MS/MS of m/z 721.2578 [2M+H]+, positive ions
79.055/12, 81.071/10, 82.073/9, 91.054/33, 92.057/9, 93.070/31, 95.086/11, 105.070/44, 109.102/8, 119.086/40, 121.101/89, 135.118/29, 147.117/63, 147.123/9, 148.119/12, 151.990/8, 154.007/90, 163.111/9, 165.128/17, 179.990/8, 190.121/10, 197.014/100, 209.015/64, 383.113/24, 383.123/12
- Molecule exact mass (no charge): 360.1256
- What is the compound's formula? C17H20N4O3S
- Connectivity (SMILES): O=C(c1nnc(-c2cscn2)o1)N1CC2(CCC2)C1C1CCOCC1
- MS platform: Bruker timsTOF Pro 2
- Which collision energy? 60 eV
- Collision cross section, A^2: 262.4
